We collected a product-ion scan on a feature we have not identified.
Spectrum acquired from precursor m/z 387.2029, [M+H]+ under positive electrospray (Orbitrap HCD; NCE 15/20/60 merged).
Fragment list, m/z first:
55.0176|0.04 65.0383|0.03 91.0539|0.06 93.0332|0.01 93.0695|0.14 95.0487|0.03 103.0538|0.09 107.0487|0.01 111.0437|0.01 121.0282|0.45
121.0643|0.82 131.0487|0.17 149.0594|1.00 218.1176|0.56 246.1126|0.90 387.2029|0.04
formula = C20H26N4O4
smiles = CCOc1ccccc1C(=O)N1CCCC1C(=O)Nc1cnn(CCOC)c1
